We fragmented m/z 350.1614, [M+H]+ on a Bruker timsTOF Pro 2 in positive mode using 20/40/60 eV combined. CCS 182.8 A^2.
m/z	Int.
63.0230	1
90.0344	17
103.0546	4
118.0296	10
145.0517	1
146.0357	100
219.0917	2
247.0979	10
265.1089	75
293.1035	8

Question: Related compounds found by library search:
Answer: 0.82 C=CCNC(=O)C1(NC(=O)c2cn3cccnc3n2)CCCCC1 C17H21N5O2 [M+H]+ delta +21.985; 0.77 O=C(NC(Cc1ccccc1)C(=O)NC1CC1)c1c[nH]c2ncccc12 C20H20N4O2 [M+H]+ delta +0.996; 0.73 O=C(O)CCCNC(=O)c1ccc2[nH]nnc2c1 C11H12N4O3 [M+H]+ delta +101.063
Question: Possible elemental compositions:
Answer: C19H19N5O2 (+0.7 ppm), C15H28Cl2F3N (-2.8 ppm), C9H26ClFN7O2P (-4.8 ppm), C14H25FN3O4P (-7.3 ppm), C11H26ClF2N5OS (+7.6 ppm); 54 CHNOPSFCl formulas within 10 ppm
Question: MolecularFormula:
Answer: C19H19N5O2
Question: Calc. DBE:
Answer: 13
Question: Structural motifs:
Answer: amide; benzene ring
Question: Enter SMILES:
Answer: O=C(NC(Cc1ccccc1)C(=O)NC1CC1)c1cccc2nn[nH]c12
